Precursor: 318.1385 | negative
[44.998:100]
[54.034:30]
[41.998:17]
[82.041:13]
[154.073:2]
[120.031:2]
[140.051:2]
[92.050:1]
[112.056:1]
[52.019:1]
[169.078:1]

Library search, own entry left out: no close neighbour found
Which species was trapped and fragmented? [M+HCOO]-
Neutral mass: 273.1401
What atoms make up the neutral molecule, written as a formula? C11H17F2N5O
Which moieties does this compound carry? urea
Putative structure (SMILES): Cn1nncc1CNC(=O)NC1CCC(F)(F)CC1
Title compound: 1-(4,4-difluorocyclohexyl)-3-[(1-methyl-1H-1,2,3-triazol-5-yl)methyl]urea
Which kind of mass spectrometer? Orbitrap ID-X
Collision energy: NCE 60
